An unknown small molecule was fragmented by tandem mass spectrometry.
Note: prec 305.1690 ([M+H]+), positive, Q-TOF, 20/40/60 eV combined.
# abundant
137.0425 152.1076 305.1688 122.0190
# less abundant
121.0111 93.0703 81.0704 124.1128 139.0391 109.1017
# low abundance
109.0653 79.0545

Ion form [M+H]+; neutral M computed as 305.1690 - 1.0073 = 304.1617.
Mass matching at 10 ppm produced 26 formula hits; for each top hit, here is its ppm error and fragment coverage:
C14H25FN2O2S -1.2 ppm, 95%
C17H24N2OS +2.6 ppm, 98%
C9H20N8O4 +3.2 ppm, 84%
C7H22F2N8OS +3.9 ppm, 85%
Going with C17H24N2OS here - most fragments fit it, +2.6 ppm off, RDBE 7.
Breaking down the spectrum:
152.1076 C9H14NO+, loss of C8H11NS
137.0425 C8H9S+, loss of C9H16N2O
124.1128 C8H14N+, loss of C9H11NOS
122.0190 C7H6S+, loss of C10H19N2O
121.0111 C7H5S+, loss of C10H20N2O
93.0703 C7H9+, loss of C10H16N2OS
81.0704 C6H9+, loss of C11H16N2OS
Structural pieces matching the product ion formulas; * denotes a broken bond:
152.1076 *C(=O)CC1CC2CCC(C1)N2
137.0425 *Cc1ccc(SC)cc1
124.1128 *CC1CC2CCC(C1)N2
122.0190 *c1ccc(SC)cc1
Hence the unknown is CSc1ccc(CNC(=O)CC2CC3CCC(C2)N3)cc1, corresponding to C17H24N2OS.
